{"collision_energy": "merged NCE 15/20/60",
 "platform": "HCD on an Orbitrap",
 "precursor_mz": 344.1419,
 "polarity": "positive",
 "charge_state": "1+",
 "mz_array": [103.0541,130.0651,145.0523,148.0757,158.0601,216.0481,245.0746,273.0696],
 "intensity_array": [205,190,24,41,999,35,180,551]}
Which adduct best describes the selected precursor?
[M+H]+
Anyone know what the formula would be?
C18H21N3O2S
Which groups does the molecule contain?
amide; thioether; benzene ring; indole
Compound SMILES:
Cc1cccc2cc(C(=O)N3CSCC3C(=O)NCC3CC3)[nH]c12
